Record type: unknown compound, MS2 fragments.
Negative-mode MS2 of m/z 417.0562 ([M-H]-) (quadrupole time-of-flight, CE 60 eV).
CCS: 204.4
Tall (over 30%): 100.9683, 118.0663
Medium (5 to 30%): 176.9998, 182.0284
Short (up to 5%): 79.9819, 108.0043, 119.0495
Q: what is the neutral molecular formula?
C17H17F3N2O3S2
Structure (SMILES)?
CC(c1ccc(S(N)(=O)=O)cc1)N(C)C(=O)c1ccc(SC(F)(F)F)cc1
